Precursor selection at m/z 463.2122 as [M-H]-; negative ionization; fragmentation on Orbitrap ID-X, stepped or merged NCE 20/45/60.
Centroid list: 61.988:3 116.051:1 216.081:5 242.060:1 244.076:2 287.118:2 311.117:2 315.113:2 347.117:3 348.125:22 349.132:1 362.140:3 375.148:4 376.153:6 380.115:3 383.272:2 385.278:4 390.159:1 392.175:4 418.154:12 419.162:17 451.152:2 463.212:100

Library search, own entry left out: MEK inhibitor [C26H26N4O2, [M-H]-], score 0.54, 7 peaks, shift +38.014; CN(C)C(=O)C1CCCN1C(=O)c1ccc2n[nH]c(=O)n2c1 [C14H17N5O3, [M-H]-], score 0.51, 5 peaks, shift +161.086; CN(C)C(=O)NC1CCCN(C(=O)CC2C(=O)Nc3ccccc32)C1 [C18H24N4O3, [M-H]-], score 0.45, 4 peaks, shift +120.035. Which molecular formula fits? C29H28N4O2. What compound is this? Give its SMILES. CCNC(=O)C#Cc1ccc2c(C(=Nc3ccc(CN(C)C)cc3)c3ccccc3)c(O)[nH]c2c1.
